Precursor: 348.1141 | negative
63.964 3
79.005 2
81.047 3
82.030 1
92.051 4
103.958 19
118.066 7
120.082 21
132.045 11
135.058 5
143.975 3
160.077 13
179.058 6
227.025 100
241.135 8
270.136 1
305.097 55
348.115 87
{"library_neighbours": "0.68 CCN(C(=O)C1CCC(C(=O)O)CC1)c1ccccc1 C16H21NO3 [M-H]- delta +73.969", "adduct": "[M-H]-", "neutral_mass": "349.1209", "candidate_formulas": "C8H25ClN7O2PS (-0.8 ppm), C15H19N5O3S (+1.5 ppm), C9H19ClF3N7O2 (-7.8 ppm), C11H23Cl2F2N5O (-9.7 ppm); 78 CHNOPSFCl formulas within 10 ppm", "formula": "C15H19N5O3S", "fragments": "160.077 C10H10NO-, 120.082 C8H10N-, 103.958 C2O3S-", "name": "2-[(1-cyclopropyl-1H-1,2,3,4-tetrazol-5-yl)methanesulfonyl]-N-ethyl-N-phenylacetamide", "smiles": "CCN(C(=O)CS(=O)(=O)Cc1nnnn1C1CC1)c1ccccc1", "instrument": "Bruker timsTOF Pro 2", "collision_energy": "20/40/60 eV combined", "ccs": "182.7"}
